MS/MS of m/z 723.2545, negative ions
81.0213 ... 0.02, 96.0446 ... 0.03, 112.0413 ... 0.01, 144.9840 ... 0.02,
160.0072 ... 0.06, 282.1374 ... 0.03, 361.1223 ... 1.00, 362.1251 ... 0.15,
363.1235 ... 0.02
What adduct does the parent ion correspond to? [2M-H]-
Neutral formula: C18H22N2O4S
Best-matching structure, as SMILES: CNS(=O)(=O)c1ccc(C(=O)NC(C)c2ccc3c(c2)CCCC3)o1
Which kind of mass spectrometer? Bruker timsTOF Pro 2
Which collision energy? stepped 20/40/60 eV
CCS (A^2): 247.8
